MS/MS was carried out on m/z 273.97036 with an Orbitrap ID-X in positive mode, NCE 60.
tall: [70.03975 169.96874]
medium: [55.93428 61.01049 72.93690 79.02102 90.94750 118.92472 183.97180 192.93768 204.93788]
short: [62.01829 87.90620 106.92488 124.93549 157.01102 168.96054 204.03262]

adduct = [M+H]+
neutral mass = 272.9627
precursor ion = C10H7Cl3N3+
fragments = 204.93788 C8H4Cl3+; 204.03262 C10H7ClN3+; 169.96874 C8H4Cl2+; 168.96054 C8H3Cl2+; 70.03975 C2H4N3+
formula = C10H6Cl3N3
rdbe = 8
class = Halobenzenes
groups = benzene ring; aryl chloride
name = Loreclezole
smiles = c1(Cl)cc(Cl)ccc1C(Cl)=Cn1cncn1
